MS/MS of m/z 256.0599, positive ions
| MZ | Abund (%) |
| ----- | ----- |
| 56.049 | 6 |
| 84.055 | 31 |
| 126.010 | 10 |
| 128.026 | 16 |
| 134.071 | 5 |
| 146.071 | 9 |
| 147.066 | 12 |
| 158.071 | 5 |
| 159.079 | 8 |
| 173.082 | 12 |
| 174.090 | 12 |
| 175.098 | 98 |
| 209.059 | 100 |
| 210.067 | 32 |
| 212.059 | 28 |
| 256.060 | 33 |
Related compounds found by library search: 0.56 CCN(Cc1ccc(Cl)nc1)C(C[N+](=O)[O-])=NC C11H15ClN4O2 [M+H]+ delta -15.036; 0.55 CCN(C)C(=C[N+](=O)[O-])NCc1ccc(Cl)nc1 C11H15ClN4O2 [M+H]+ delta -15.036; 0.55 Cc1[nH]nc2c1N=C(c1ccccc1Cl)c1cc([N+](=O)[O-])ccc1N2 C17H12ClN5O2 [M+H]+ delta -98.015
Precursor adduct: [M+H]+
Formula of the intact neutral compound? C9H10ClN5O2
Assign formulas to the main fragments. 210.067 C9H11ClN4+; 209.059 C9H10ClN4+; 175.098 C9H11N4+; 174.090 C9H10N4+; 173.082 C9H9N4+; 147.066 C7H7N4+; 128.026 C6H7ClN+; 84.055 C3H6N3+
What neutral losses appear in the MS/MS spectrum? NO2 (a nitro radical) to 210.067
Class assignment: Organonitrogen compounds / Guanidines
Report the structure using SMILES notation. O=[N+]([O-])NC1=NCCN1Cc1ccc(Cl)nc1
Name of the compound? Imidacloprid
Instrument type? Orbitrap ID-X
Energy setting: stepped or merged NCE 15/20/60
